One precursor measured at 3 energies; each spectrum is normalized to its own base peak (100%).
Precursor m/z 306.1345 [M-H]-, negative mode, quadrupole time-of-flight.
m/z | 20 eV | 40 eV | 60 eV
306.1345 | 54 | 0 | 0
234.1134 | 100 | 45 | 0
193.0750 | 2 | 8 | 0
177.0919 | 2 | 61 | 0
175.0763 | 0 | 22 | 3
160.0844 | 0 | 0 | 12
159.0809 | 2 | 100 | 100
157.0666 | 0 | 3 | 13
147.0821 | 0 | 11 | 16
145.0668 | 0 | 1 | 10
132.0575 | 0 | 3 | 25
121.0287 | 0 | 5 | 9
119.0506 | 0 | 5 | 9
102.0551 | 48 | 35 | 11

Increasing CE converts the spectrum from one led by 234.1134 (C13H16NO3-) to one led by 159.0809 (C11H11O-).
1. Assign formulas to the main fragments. 234.1134 C13H16NO3-; 177.0919 C11H13O2-; 175.0763 C11H11O2-; 159.0809 C11H11O-; 157.0666 C11H9O-; 147.0821 C10H11O-; 145.0668 C10H9O-; 132.0575 C9H8O-
2. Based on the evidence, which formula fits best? C16H21NO5
3. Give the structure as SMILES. c1c(CCC(=O)N(C)CCC(=O)O)ccc2c1OCCCO2
4. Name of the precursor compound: 3-[3-(3,4-dihydro-2H-1,5-benzodioxepin-7-yl)-N-methylpropanamido]propanoic acid
